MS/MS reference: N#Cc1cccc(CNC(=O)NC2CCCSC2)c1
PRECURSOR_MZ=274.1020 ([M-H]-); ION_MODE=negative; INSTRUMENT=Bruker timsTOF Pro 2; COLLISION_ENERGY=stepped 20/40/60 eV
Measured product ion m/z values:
116.054:999[C5H10NS-] 102.035:610[C7H4N-] 131.061:204[C8H7N2-] 157.040:199[C9H5N2O-] 274.102:176[C14H16N3OS-] 129.045:46[C8H5N2-] 142.033:31[C6H8NOS-]
